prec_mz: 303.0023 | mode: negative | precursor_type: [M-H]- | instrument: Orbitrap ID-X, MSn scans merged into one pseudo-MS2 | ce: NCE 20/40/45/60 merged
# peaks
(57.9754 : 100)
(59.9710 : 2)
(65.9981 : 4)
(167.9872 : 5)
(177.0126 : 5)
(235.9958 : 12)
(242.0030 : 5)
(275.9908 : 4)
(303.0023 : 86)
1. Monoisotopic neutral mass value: 304.0089
2. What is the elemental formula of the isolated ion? C12H7N4O2S2-
3. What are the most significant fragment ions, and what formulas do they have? 235.9958 C9H6N3OS2-, 177.0126 C8H5N2OS-, 167.9872 C5H2N3O2S-
4. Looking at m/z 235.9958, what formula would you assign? C9H6N3OS2-
5. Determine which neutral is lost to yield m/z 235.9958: C3HNO
6. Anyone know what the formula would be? C12H8N4O2S2
7. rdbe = 11
8. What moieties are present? lactam, nitrile, thiophene, pyrimidine
9. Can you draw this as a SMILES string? N#CC1C(=O)Nc2[nH]c(=S)[nH]c(=O)c2C1c1cccs1
